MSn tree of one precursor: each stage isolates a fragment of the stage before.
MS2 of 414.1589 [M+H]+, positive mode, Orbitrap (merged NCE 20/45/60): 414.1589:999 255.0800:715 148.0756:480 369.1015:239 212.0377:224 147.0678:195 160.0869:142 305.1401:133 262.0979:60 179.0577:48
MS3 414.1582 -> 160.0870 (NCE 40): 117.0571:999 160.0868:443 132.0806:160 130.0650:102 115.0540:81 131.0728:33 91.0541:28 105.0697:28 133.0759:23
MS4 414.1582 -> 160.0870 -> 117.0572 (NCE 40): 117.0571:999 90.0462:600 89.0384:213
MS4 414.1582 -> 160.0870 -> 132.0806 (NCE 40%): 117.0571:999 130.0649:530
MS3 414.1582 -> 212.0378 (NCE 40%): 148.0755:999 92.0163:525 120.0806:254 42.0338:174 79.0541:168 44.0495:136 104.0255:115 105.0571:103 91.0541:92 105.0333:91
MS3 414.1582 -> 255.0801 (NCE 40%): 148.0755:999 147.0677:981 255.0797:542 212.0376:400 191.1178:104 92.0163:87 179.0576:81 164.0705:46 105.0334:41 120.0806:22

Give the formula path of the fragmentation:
C20H24N5O3S+ -(C11H14N2O3S)-> C9H10N3+ -(CH3N2)-> C8H7N+
C20H24N5O3S+ -(C11H14N2O3S)-> C9H10N3+ -(N2)-> C9H10N+
C20H24N5O3S+ -(C11H14N4)-> C9H10NO3S+
C20H24N5O3S+ -(C9H9N3)-> C11H15N2O3S+
Suggest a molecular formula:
C20H23N5O3S
SMILES:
Cc1cc(-c2cccnc2)nn1CCNC(=O)c1ccc(S(=O)(=O)N(C)C)cc1
